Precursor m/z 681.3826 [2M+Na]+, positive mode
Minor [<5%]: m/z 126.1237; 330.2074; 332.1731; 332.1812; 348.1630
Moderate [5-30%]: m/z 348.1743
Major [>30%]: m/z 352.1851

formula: C16H23N7O
rdbe: 9
instrument: Bruker timsTOF Pro 2
collision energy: stepped 20/40/60 eV
ccs: 254.0
